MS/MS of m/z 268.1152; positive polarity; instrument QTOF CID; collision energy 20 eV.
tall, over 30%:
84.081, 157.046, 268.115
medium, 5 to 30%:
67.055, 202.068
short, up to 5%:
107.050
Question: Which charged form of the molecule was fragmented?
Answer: [M+H-H2O]+
Question: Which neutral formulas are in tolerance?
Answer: C11H18F3NO4 (-1.1 ppm), C14H17F2NO3 (+2.9 ppm), C11H22Cl2FN3 (+3.5 ppm), C9H15F4N5O (-9.8 ppm); 26 CHNOPSFCl formulas within 10 ppm
Question: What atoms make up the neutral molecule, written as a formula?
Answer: C14H17F2NO3
Question: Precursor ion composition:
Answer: C14H16F2NO2+
Question: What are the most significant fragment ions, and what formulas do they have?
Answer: 202.068 C9H10F2NO2+; 157.046 C8H7F2O+; 84.081 C5H10N+; 67.055 C5H7+
Question: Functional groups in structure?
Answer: amide; alcohol; benzene ring
Question: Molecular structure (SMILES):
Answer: O=C(Cc1ccc(OC(F)F)cc1)NCC1(O)CCC1
